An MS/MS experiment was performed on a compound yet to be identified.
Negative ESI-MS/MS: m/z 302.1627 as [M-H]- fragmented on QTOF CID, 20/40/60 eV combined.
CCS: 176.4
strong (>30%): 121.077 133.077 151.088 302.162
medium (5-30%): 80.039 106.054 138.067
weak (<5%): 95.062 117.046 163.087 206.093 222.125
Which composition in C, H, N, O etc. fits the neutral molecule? C15H21N5O2. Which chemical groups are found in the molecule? amide, pyrazole. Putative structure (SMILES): Cc1cc(C(=O)NCC2CCCOC2c2ccn[nH]2)n(C)n1.
